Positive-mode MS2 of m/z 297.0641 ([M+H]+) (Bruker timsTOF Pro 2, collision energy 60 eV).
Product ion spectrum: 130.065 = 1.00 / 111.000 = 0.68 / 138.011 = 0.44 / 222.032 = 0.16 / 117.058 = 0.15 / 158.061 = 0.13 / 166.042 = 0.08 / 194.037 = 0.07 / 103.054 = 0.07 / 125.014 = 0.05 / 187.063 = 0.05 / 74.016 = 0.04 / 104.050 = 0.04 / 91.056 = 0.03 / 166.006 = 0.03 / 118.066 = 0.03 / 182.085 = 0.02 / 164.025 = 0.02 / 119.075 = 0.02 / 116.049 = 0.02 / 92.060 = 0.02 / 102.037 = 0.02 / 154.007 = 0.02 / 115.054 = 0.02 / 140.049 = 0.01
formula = C13H13ClN2O4
smiles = O=C(O)CNC(=O)C1CCN(c2cccc(Cl)c2)C1=O
